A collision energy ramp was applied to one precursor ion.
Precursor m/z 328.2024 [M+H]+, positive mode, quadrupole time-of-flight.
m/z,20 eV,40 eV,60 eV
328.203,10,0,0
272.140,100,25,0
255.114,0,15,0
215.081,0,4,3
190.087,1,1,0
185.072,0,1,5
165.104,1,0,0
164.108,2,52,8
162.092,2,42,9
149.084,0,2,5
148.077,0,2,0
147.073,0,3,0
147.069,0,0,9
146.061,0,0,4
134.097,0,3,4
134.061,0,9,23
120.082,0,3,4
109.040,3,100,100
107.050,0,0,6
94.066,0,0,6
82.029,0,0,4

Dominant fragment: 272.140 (C15H18N3O2+) at low energy, 109.040 (C5H5N2O+) at high energy.
Q: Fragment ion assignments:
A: 272.140 C15H18N3O2+, 255.114 C15H15N2O2+, 164.108 C10H14NO+, 162.092 C10H12NO+, 134.061 C8H8NO+, 109.040 C5H5N2O+
Q: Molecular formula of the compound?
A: C19H25N3O2
Q: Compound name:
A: 4-(1-tert-butyl-3-methyl-1H-pyrazole-4-carbonyl)-2,7-dimethyl-3,4-dihydro-2H-1,4-benzoxazine
Q: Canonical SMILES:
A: CC(C)(C)n1cc(C(=O)N2CC(C)Oc3cc(C)ccc32)c(C)n1
